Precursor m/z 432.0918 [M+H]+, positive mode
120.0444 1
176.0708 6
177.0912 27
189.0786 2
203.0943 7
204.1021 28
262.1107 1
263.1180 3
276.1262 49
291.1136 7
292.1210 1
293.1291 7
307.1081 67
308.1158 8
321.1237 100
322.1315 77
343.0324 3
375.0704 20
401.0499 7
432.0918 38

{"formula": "C20H22BrN3O3", "precursor_ion": "C20H23BrN3O3+", "rdbe": "11", "name": "(R)-1-(4-Bromophenyl)-7,8-dimethoxy-N,4-dimethyl-4,5-dihydro-3H-benzo[d][1,2]diazepine-3-carboxamide", "smiles": "CNC(=O)N1N=C(c2ccc(Br)cc2)c2cc(OC)c(OC)cc2CC1C", "instrument": "Orbitrap ID-X", "collision_energy": "30% (normalized)"}
